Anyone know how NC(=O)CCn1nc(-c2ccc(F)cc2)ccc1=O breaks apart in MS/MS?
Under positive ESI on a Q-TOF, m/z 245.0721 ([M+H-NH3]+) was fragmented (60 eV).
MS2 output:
mzs: [74.0149, 75.0230, 80.0134, 89.0386, 92.0492, 95.0297, 109.0443, 111.0493, 112.0560, 122.0405, 133.0452, 134.0529, 136.0556, 146.0407, 191.0617]
intensities: [15, 45, 15, 5, 5, 100, 7, 9, 16, 6, 40, 12, 11, 36, 5]
Collision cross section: 149.5
